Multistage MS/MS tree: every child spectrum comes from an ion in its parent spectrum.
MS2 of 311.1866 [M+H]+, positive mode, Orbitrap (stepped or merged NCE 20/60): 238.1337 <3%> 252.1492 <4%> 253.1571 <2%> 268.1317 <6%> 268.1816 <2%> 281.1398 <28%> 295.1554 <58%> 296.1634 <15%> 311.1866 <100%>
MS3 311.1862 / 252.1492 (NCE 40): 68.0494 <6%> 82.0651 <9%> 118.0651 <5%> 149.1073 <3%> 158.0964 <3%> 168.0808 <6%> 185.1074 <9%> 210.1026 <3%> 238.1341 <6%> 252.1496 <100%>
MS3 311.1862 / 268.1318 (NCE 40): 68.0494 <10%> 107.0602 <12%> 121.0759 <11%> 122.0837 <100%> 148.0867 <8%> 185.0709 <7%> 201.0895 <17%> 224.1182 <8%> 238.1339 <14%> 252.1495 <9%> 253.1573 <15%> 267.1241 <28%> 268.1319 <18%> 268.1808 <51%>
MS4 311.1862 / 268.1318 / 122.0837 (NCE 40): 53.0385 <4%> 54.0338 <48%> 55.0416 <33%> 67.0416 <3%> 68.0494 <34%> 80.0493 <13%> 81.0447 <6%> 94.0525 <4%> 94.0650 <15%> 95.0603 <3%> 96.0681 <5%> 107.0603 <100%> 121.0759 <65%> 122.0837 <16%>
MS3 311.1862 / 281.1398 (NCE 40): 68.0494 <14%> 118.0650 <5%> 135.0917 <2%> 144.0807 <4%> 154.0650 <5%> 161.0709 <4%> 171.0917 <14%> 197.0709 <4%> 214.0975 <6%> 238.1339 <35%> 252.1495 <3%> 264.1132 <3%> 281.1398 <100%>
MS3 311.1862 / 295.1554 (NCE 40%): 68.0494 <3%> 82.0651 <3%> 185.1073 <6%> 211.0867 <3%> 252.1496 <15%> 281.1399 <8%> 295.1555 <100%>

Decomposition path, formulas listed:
C18H23N4O+, minus C2H5NO gives C16H18N3+
C18H23N4O+, minus C3H7 gives C15H16N4O+
C18H23N4O+, minus C2H6 gives C16H17N4O+
C18H23N4O+, minus CH4 gives C17H19N4O+
Formula: C18H22N4O
Smiles: CC(C)(C)c1cc(Nc2ccc(C(N)=O)cc2)nc(C2CC2)n1
